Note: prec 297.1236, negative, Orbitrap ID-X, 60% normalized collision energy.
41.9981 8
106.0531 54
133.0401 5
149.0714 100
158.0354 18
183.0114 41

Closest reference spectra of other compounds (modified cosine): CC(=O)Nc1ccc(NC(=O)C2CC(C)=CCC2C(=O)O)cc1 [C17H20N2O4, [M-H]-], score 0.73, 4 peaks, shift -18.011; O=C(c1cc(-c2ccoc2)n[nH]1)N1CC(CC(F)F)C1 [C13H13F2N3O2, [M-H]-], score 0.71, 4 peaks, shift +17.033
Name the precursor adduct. [M-H]-
Elemental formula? C17H18N2O3
Propose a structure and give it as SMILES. CC(=O)Nc1ccc(NC(=O)COCc2ccccc2)cc1
